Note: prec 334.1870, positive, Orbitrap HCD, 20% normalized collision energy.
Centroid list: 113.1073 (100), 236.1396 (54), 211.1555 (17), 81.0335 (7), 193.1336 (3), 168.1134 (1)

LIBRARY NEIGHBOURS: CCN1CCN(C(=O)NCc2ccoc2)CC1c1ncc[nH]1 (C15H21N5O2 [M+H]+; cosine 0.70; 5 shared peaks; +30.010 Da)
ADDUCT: [M+H]+
NEUTRAL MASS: 333.1801
CANDIDATE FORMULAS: C16H31NO2S2 (+0.3 ppm), C14H25F2N5S (-0.4 ppm), C16H23N5O3 (-1.1 ppm), C10H24N9O2P (+2.0 ppm), C16H26ClF2N3 (+4.2 ppm); 13 CHNOPSFCl formulas within 5 ppm
FORMULA: C16H23N5O3
SMILES: CCc1noc(C(C)N2CCN(C(=O)NCc3ccco3)CC2)n1
